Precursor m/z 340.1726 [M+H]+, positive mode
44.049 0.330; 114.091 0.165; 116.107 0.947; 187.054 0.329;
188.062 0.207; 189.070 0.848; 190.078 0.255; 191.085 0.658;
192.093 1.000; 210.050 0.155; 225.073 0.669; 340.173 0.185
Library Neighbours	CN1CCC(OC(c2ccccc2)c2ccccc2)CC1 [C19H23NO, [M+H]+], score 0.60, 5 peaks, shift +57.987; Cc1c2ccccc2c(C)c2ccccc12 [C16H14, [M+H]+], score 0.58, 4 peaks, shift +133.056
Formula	C21H25NOS
Smiles	C1CC(OC2c3ccccc3CSc3ccc(C)cc32)CCN1C
Name	2-methyl-6,11-dihydrodibenzo[b,e]thiepin-11-yl 1-methyl-4-piperidinyl ether
Instrument	Orbitrap ID-X, MSn scans merged into one pseudo-MS2
Collision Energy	merged NCE 20/40/45/60
